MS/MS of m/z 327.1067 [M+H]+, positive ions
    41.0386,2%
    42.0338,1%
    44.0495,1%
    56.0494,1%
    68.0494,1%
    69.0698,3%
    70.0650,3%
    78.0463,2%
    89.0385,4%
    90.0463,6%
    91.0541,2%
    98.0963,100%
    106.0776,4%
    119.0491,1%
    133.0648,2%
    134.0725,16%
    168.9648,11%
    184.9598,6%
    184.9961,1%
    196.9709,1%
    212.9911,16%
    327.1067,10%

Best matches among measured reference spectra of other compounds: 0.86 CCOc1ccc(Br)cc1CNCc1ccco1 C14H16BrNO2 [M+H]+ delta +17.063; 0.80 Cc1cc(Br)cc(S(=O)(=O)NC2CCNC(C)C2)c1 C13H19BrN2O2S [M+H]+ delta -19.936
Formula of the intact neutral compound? C15H23BrN2O
Resolved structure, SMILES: O(CC)c1ccc(Br)cc1CNCC1CCNCC1
Which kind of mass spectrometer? Orbitrap ID-X, MSn scans merged into one pseudo-MS2
CE: stepped or merged NCE 20/30/40/60
